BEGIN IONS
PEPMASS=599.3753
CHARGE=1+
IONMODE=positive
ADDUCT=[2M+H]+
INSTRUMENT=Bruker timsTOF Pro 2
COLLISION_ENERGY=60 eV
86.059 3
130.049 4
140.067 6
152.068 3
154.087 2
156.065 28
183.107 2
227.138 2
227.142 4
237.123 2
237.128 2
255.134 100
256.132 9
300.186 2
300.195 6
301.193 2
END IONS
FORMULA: C14H25N3O4
FRAGMENTS: 255.134 C12H19N2O4+, 156.065 C7H10NO3+, 130.049 C5H8NO3+
SMILES: CC(C)N1CC(C(=O)N(CCN(C)C)CC(=O)O)CC1=O
